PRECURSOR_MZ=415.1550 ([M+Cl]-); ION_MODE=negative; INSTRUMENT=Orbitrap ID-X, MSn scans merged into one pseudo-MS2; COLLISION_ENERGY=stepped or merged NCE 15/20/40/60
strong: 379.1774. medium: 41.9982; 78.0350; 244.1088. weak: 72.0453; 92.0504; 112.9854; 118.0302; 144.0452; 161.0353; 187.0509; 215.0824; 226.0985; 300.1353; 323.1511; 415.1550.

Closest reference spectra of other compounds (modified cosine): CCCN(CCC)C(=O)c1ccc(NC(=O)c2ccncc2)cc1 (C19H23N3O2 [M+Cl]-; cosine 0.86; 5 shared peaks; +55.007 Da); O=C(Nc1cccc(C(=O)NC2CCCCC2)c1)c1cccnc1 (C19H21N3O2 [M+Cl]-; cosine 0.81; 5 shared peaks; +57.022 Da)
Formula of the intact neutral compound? C21H24N4O3
Structure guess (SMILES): CCC(=O)N1CCCN(C(=O)c2cccc(NC(=O)c3cccnc3)c2)CC1
